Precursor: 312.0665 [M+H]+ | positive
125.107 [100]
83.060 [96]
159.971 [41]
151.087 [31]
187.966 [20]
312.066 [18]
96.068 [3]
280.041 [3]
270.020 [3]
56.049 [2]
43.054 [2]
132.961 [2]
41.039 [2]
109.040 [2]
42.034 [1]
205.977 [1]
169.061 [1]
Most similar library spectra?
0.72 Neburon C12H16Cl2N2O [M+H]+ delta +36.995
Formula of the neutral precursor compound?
C14H15Cl2N3O
Candidate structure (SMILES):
CCCc1cc(C(=O)Nc2cccc(Cl)c2Cl)n(C)n1
Instrument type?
Orbitrap ID-X
Energy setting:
NCE 45
